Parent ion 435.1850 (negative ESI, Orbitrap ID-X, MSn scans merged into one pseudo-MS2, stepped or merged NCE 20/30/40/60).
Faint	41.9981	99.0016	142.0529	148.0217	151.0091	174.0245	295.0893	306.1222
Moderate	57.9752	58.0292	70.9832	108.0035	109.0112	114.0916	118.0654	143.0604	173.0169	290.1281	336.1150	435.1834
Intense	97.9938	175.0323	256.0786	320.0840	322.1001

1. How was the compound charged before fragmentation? [M-H]-
2. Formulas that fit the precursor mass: C21H34F2O3S2 (+1.2 ppm), C24H28N4O2S (-2.3 ppm), C15H30FN8O2PS (-2.6 ppm), C19H31F2N2O5P (-3.6 ppm), C16H29FN6O5S (+4.3 ppm); 85 CHNOPSFCl formulas within 5 ppm
3. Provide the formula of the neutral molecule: C24H28N4O2S
4. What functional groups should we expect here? amide; thioether; benzene ring; imidazole
5. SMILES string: Cc1ccc(CNC(=O)c2ccc(-n3ccnc3SCC(=O)NC(C)(C)C)cc2)cc1
